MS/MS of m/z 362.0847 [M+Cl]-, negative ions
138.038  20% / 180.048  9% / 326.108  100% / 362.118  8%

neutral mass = 327.1154
formula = C16H17N5OS
fragments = 326.108 C16H16N5OS-, 180.048 C9H10NOS-, 138.038 C7H8NS-
smiles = CSc1ccc(NC(=O)CCNc2cnc3cnccn23)cc1
name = 3-({IMIDAZO[1,2-A]PYRAZIN-3-YL}AMINO)-N-[4-(METHYLSULFANYL)PHENYL]PROPANAMIDE
instrument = Orbitrap ID-X
collision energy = NCE 20
